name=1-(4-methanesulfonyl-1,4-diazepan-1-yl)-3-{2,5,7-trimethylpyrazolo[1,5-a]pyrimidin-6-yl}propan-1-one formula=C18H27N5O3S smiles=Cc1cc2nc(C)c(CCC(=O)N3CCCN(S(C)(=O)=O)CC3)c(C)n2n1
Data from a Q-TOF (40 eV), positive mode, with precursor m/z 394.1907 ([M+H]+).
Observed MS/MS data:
strong (>30%): 174.103 [C10H12N3+] 216.114 [C12H14N3O+] 394.191 [C18H28N5O3S+]
medium (5-30%): 179.086 188.119 [C11H14N3+]
weak (<5%): 101.108 [C5H13N2+] 176.083
CCS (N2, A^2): 180.3
